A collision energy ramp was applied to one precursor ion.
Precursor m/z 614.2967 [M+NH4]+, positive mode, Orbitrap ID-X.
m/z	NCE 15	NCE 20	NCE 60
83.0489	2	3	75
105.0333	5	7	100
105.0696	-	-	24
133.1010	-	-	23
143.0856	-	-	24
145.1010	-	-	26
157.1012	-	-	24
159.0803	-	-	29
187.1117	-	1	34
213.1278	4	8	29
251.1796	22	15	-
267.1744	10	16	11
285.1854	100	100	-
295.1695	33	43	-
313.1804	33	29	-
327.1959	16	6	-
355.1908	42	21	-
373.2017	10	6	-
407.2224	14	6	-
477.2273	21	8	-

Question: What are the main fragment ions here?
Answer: 477.2273 C29H33O6+, 373.2017 C22H29O5+, 355.1908 C22H27O4+, 159.0803 C11H11O+, 133.1010 C10H13+, 105.0696 C8H9+, 105.0333 C7H5O+, 83.0489 C5H7O+
Question: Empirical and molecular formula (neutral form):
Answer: C33H40O10
Question: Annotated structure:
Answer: C(=O)(OC1C(C)CC2(OC(C)=O)C(=O)C(C)C=CC(C)(C)C(OC(C)=O)C(=O)C=C(C)C(OC(C)=O)C12)c1ccccc1
